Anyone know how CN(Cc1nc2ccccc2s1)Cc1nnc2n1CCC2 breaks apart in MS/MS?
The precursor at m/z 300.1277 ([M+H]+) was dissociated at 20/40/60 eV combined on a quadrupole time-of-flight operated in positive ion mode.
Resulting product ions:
{"mzs": [148.0223, 191.0650, 300.1282, 104.0506, 151.0988],
 "intensities": [100, 59, 28, 5, 2]}
